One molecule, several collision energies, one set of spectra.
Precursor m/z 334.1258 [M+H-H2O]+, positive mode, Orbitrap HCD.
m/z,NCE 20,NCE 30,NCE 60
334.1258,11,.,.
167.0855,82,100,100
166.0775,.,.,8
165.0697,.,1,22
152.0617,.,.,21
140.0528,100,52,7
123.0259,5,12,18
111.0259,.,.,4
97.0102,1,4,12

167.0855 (C13H11+) becomes the base peak at high energy, while 140.0528 (C7H10NS+) holds that role at low energy.
What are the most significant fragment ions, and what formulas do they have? 167.0855 C13H11+, 165.0697 C13H9+, 140.0528 C7H10NS+, 123.0259 C7H7S+, 97.0102 C5H5S+
Molecular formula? C21H21NO2S
Enter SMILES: Cc1ccsc1C(O)CNC(=O)C(c1ccccc1)c1ccccc1
